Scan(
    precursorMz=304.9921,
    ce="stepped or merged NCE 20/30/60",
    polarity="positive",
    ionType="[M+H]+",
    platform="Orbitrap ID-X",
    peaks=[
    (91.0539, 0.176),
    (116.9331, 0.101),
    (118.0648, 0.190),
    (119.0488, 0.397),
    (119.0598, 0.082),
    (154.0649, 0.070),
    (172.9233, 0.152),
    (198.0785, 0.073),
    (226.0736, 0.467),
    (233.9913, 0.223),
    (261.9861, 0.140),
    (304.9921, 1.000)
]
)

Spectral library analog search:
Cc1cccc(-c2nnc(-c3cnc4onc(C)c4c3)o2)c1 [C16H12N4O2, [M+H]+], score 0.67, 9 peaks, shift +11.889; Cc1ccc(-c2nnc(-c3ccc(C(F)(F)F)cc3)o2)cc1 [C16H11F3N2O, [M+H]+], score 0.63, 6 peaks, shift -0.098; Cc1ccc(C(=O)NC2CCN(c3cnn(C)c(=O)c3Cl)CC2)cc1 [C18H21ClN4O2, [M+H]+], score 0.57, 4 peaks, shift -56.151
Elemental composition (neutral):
C13H9BrN2O2
Report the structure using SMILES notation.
Cc1ccc(-c2nnc(-c3ccc(Br)o3)o2)cc1
